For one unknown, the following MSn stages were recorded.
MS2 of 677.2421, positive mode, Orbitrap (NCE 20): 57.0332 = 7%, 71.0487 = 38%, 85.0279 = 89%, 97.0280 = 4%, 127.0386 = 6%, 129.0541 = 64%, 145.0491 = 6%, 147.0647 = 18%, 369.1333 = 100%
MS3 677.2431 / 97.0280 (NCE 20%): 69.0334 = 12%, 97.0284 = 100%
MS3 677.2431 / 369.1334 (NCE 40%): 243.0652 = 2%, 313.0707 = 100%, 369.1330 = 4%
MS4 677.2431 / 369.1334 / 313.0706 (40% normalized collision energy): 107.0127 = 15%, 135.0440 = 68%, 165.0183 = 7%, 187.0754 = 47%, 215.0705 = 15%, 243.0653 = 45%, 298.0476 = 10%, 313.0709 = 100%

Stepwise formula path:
C33H41O15+, minus C28H36O13 gives C5H5O2+
C33H41O15+, minus C12H20O9 gives C21H21O6+, minus C4H8 gives C17H13O6+
- Which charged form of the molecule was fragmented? [M+H]+
- Suggest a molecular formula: C33H40O15
- How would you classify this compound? Phenylpropanoids and polyketides > Flavonoids > Flavonoid glycosides
- Natural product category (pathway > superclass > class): Shikimates and Phenylpropanoids; Flavonoids; Flavonols
- Structure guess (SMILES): O1C(CO)C(O)C(O)C(O)C1OC1C(Oc2c(-c3ccc(OC)cc3)oc3c(CC=C(C)C)c(O)cc(O)c3c2=O)OC(C)C(O)C1O
- Which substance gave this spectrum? Sagittatoside A
